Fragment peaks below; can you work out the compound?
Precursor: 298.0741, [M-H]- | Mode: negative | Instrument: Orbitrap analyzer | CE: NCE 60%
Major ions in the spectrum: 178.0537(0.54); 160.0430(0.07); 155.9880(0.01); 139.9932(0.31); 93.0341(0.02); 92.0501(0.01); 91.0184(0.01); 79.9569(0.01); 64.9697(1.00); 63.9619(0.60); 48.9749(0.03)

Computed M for [M-H]-: 298.0741 + 1.0073 = 299.0814
21 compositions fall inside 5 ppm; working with C13H17NO5S (-4.6 ppm; RDBE 6).
Product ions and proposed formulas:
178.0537 C6H12NO3S-, loss of C7H4O2
160.0430 C6H10NO2S-, loss of C7H6O3
139.9932 C6H4O2S-, loss of C7H12NO3
64.9697 HO2S-, loss of C13H15NO3
63.9619 O2S-, loss of C13H16NO3
With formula C13H17NO5S, the structure that explains the spectrum is O=C(O)c1ccc(S(=O)(=O)NCC2CCOCC2)cc1.
